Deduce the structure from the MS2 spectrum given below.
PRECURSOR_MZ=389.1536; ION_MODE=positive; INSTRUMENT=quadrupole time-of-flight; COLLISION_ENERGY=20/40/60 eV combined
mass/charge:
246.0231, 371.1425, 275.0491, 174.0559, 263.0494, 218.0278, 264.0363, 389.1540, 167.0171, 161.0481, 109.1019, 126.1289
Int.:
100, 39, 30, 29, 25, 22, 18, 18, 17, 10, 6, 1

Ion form [M+H]+; neutral M computed as 389.1536 - 1.0073 = 388.1463.
Formula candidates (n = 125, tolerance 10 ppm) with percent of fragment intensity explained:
C13H24N8O2S2 -0.1 ppm, 86%
C20H24N2O4S +1.7 ppm, 100%
C12H20N8O7 +2.1 ppm, 94%
C11H25ClN6O7 -2.6 ppm, 90%
Fragment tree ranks C20H24N2O4S first (+1.7 ppm, RDBE 10).
Interpretation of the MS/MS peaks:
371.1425 C20H23N2O3S+, loss of water (H2O)
275.0491 C13H11N2O3S+, loss of C7H14O
246.0231 C12H8NO3S+, loss of C8H17NO
218.0278 C11H8NO2S+, loss of C9H17NO2
109.1019 C8H13+, loss of C12H12N2O4S
Substructures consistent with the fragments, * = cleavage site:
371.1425 *C1(CCC)CCN(C(=O)c2csc(-c3ccc4c(c3)OCCO4)n2)CC1
246.0231 *C(=O)c1csc(-c2ccc3c(c2)OCCO3)n1
218.0278 *c1csc(-c2ccc3c(c2)OCCO3)n1
The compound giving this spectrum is 1-[2-(2,3-dihydro-1,4-benzodioxin-6-yl)-1,3-thiazole-4-carbonyl]-4-propylpiperidin-4-ol, C20H24N2O4S, SMILES CCCC1(O)CCN(C(=O)c2csc(-c3ccc4c(c3)OCCO4)n2)CC1.
A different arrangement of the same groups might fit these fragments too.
